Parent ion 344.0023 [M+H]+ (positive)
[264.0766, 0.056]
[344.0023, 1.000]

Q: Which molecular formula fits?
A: C15H10BrN3O2
Q: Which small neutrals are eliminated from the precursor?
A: BrH (hydrogen bromide) to 264.0766
Q: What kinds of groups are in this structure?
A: amide, benzene ring, furan, pyrimidine, aryl bromide
Q: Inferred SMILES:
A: O=C(Nc1cnc(-c2ccccc2)nc1)c1ccc(Br)o1
Q: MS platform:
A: Orbitrap ID-X
Q: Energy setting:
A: NCE 20%
